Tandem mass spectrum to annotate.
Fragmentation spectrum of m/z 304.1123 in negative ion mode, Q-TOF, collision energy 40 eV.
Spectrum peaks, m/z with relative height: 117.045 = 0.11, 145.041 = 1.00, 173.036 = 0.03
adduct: [M-H]-
neutral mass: 305.1198
precursor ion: C15H18N3O2S-
fragments: 145.041 C8H5N2O-; 117.045 C7H5N2-
formula: C15H19N3O2S
rdbe: 8
groups: amide, thioether, benzene ring, piperidine, imidazole
smiles: CSC1CCN(C(=O)Cn2c(=O)[nH]c3ccccc32)CC1
